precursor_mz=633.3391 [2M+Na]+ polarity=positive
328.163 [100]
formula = C16H23N3O3
precursor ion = C32H46N6NaO6+
fragments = 328.163 C16H23N3NaO3+
instrument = Bruker timsTOF Pro 2
collision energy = stepped 20/40/60 eV
ccs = 259.0
